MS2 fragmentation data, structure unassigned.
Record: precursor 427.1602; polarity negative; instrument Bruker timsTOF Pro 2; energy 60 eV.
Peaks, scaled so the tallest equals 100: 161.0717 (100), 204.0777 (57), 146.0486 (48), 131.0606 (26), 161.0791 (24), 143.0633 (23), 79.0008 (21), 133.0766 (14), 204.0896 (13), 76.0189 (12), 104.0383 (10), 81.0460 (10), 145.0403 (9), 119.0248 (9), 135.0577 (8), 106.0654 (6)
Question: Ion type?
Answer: [M-H]-
Question: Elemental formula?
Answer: C19H23F3N4O4
Question: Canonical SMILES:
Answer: [nH]1c(=O)c2cc(C(=O)NC3CCCC(OCC(F)(F)F)C3)cnc2n(CCC)c1=O
